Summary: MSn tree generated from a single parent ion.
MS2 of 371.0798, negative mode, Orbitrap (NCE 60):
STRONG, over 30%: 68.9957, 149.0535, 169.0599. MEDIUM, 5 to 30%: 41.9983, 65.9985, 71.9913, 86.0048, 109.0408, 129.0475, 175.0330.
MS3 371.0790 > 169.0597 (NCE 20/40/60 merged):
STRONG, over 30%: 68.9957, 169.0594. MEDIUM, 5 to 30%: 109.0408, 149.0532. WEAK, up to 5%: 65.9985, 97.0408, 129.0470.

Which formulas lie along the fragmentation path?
C15H14F3N4O2S- -(C10H6N2OS)-> C5H8F3N2O-
Which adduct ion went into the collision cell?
[M-H]-
Identify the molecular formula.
C15H15F3N4O2S
Identify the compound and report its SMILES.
c1(-c2nscc2NC(=O)NC(C)C(=O)NCC(F)(F)F)ccccc1
